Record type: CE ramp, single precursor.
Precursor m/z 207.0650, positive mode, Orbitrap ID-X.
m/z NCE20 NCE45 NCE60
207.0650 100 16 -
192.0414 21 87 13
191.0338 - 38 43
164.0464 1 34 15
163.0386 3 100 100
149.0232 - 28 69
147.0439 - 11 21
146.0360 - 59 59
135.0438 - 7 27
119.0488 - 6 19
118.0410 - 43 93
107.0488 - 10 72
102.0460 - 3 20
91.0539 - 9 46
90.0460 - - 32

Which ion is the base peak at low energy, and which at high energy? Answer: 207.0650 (C11H11O4+) and 163.0386 (C9H7O3+), respectively.
PRECURSOR_TYPE: [M+H]+
Exercise: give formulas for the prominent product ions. 192.0414 C10H8O4+, 191.0338 C10H7O4+, 164.0464 C9H8O3+, 163.0386 C9H7O3+, 149.0232 C8H5O3+, 147.0439 C9H7O2+, 146.0360 C9H6O2+, 135.0438 C8H7O2+
Which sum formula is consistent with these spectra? C11H10O4
What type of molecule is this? Phenylpropanoids and polyketides > Coumarins and derivatives
Proposed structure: COc1ccc2ccc(=O)oc2c1OC
Which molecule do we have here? 7,8-Dimethoxycoumarin
